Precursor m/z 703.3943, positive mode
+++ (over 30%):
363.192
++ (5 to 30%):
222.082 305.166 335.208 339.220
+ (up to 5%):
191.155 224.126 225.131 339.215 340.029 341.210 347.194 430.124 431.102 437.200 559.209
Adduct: [2M+Na]+
Formula: C18H24N6O
Smiles: Cc1ccc(N2CCCN(C(=O)c3cnccc3N(C)C)CC2)nn1
Instrument: Bruker timsTOF Pro 2
Collision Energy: stepped 20/40/60 eV
